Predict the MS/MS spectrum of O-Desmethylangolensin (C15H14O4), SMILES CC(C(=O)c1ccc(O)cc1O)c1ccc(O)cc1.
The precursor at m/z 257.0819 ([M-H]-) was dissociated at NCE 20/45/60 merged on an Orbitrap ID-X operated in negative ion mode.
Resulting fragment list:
257.081: 100 | 108.021: 22 | 109.029: 15 | 136.016: 14
80.026: 10 | 91.018: 7 | 93.034: 4 | 135.008: 4
239.070: 2 | 148.016: 2 | 65.039: 2
